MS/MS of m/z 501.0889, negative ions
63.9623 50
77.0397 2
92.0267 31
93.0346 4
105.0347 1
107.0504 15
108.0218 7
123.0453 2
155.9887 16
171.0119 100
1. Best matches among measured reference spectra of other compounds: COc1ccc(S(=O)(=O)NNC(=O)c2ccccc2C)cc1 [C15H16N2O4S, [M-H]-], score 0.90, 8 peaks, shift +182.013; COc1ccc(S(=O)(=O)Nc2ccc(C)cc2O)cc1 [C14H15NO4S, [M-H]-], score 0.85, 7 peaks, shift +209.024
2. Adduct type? [M+HCOO]-
3. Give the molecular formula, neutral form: C23H21ClN2O4S
4. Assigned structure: COc1ccc(S(=O)(=O)N2CCCc3cc(NC(=O)c4ccccc4Cl)ccc32)cc1
5. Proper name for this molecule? 2-chloro-N-[1-(4-methoxybenzenesulfonyl)-1,2,3,4-tetrahydroquinolin-6-yl]benzamide
6. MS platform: Orbitrap ID-X, MSn scans merged into one pseudo-MS2
7. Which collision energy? NCE 20/30/40/60 merged
